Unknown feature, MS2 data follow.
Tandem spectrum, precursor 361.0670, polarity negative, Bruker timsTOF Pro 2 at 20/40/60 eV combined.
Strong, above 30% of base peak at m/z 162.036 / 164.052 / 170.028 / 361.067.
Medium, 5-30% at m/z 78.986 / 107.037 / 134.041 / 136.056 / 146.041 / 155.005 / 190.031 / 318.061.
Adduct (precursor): [M-H]-. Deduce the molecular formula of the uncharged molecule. C17H15FN2O4S. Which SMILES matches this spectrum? CS(=O)(=O)c1ccccc1NC(=O)C1CC(=O)Nc2cc(F)ccc21. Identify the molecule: 7-fluoro-N-(2-methanesulfonylphenyl)-2-oxo-1,2,3,4-tetrahydroquinoline-4-carboxamide.
